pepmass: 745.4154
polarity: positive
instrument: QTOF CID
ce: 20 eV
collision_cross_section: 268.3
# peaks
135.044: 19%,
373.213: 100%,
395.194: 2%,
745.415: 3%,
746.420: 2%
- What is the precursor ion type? [2M+H]+
- What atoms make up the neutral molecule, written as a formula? C21H28N2O4
- Functional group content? amide; lactam; benzene ring
- Enter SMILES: CN1CCC(C(=O)N(Cc2ccc3c(c2)OCO3)C2CCCCC2)CC1=O
- What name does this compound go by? N-[(1,3-dioxaindan-5-yl)methyl]-N-cyclohexyl-1-methyl-2-oxopiperidine-4-carboxamide
